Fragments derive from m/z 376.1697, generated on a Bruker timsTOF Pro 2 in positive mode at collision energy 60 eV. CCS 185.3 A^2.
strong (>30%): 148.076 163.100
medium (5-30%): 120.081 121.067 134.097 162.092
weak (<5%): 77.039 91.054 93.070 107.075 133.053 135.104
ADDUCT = [M+H]+
FORMULA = C19H25N3O3S
SMILES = CCc1nc(S(=O)(=O)N2CCOc3c(C)cc(C)cc32)cn1CC1CC1
